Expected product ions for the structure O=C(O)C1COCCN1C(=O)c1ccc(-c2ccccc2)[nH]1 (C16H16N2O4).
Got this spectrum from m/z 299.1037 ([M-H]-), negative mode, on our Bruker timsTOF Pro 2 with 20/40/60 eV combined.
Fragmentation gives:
strong (>30%): 142.066 186.056 255.114
medium (5-30%): 115.055 130.051 299.104
weak (<5%): 140.051 141.058 211.088
